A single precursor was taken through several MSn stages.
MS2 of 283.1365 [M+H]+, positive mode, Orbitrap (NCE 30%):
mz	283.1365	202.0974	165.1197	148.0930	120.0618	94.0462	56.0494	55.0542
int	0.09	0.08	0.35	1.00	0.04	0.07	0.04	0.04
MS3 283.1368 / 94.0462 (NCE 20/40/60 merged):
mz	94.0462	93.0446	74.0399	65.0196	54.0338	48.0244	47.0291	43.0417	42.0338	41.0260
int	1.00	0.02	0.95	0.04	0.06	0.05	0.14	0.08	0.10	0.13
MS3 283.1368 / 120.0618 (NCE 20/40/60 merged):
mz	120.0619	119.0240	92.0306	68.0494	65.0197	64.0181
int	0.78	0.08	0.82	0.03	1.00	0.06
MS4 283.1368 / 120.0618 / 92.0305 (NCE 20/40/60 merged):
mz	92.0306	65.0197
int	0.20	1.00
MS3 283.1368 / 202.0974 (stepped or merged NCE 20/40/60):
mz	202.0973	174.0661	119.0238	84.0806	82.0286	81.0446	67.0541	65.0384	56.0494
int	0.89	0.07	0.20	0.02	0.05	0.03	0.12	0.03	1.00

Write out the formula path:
C13H17F2N4O+, minus C10H11N3O gives C3H6F2N+
C13H17F2N4O+, minus C8H9N3O gives C5H8F2N+, minus C2H4 gives C3H4F2N+
C13H17F2N4O+, minus C2H5F2N gives C11H12N3O+
Q: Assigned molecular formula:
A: C13H16F2N4O
Q: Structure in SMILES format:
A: N#Cc1ccc(C(=O)NC2CCN(CC(F)F)CC2)[nH]1
